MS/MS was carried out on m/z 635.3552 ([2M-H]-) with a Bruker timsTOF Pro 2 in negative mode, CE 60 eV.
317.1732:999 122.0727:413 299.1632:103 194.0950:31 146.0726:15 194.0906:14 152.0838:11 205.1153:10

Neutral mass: 318.1804. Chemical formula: C15H22N6O2. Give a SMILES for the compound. CCn1cc(C(=O)NCC2CCC(c3nc(C)n[nH]3)O2)c(C)n1.
